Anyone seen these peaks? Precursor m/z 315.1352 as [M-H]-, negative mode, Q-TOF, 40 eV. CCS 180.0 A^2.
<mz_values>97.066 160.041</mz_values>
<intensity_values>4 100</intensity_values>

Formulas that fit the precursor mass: C17H20N2O4 (+0.5 ppm), C14H21FN2O5 (-3.1 ppm), C18H21FN2S (+4.8 ppm), C10H25FN4O2S2 (+6.9 ppm); 47 CHNOPSFCl formulas within 10 ppm. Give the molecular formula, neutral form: C17H20N2O4. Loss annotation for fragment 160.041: C8H13NO2. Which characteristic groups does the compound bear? amide; imide; alcohol; benzene ring. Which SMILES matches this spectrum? CN1C(=O)c2ccc(C(=O)NCC3CCCCC3O)cc2C1=O.
